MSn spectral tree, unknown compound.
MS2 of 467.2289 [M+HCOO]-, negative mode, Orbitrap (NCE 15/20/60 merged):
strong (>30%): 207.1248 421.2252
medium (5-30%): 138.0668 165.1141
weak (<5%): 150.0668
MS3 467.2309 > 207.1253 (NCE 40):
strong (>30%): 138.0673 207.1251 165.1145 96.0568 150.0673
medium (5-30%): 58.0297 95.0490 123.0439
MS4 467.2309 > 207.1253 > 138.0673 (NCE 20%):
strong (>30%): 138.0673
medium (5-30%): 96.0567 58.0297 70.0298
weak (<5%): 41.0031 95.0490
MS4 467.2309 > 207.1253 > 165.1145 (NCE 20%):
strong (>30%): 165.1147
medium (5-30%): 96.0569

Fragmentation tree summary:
C25H31N4O5- -(C15H16O4)-> C10H15N4O- -(C4H7N)-> C6H8N3O-
C25H31N4O5- -(C15H16O4)-> C10H15N4O- -(C2H2O)-> C8H13N4-
Empirical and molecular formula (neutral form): C24H30N4O3
Suggested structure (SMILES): CC(=O)Nc1cn[nH]c1C1CCCN(C(=O)Cc2coc3cc(C)c(C(C)C)cc23)C1
